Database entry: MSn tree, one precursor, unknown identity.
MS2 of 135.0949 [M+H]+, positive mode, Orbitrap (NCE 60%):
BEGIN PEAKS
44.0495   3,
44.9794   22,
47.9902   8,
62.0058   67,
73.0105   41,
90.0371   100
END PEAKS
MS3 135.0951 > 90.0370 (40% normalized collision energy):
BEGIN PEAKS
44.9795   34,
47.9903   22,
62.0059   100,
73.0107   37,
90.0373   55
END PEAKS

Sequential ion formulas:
C5H15N2S+ -(C2H7N)-> C3H8NS+
What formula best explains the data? C5H14N2S. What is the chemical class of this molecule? Organic nitrogen compounds > Organonitrogen compounds > Amines. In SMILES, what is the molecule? C(S)CNCCCN.
